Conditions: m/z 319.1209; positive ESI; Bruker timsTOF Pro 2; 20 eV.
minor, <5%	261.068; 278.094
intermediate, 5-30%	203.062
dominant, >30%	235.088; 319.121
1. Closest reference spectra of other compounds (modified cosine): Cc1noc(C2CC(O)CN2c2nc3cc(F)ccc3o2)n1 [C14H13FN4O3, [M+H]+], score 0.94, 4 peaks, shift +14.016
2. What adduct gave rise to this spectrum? [M+H]+
3. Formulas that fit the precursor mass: C15H15FN4O3 (+2.5 ppm), C10H24ClFN4S2 (+6.7 ppm), C8H20FN4O6P (+10.0 ppm); 60 CHNOPSFCl formulas within 10 ppm
4. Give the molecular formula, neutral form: C15H15FN4O3
5. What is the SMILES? COC1CC(c2nc(C)no2)N(c2nc3cc(F)ccc3o2)C1
